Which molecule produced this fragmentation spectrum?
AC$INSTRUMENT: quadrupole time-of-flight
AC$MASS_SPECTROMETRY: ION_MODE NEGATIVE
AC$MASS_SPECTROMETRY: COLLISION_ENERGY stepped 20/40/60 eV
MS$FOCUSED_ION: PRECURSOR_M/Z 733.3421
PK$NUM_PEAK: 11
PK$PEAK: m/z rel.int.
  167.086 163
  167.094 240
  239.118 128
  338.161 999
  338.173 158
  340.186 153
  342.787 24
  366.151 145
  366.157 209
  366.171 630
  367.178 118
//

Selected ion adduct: [2M-H]-
What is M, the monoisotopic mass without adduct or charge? 367.1757
Which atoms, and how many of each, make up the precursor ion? C36H41N14O4-
What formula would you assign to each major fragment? 338.173 C17H20N7O-; 167.094 C7H11N4O-
Fragment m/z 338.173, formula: C17H20N7O-
Formula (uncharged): C18H21N7O2
How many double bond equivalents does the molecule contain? 12
Detected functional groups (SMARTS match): amide; benzene ring; piperidine
Structure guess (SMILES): CCc1ccccc1-n1cc(C(=O)N2CCCC(c3nc(=O)[nH][nH]3)C2)nn1
Compound: 5-{1-[1-(2-ethylphenyl)-1H-1,2,3-triazole-4-carbonyl]piperidin-3-yl}-2,3-dihydro-1H-1,2,4-triazol-3-one
